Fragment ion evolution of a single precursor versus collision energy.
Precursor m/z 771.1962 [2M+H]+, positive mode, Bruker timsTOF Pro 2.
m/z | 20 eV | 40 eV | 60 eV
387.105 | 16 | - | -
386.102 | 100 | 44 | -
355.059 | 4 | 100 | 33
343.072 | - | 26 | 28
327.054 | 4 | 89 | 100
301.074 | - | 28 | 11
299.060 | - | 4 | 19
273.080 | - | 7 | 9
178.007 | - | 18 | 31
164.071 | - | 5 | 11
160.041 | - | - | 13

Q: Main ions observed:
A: 355.059 C17H12ClN4O3+, 164.071 C9H10NO2+, 160.041 C9H6NO2+
Q: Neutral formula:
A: C18H16ClN5O3
Q: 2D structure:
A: c1(-n2cc(C(=O)Nc3cc(C(=O)NC)ccc3OC)nn2)ccccc1Cl
